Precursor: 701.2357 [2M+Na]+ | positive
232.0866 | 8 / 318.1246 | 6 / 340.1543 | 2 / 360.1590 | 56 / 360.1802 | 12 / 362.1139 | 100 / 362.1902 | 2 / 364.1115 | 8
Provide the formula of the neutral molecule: C17H22ClNO4. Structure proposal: COC(C)(C(=O)O)C(=O)N1CCC(Cc2ccccc2Cl)CC1. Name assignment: 3-{4-[(2-chlorophenyl)methyl]piperidin-1-yl}-2-methoxy-2-methyl-3-oxopropanoic acid. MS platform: Bruker timsTOF Pro 2. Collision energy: 20 eV. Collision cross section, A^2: 260.2.
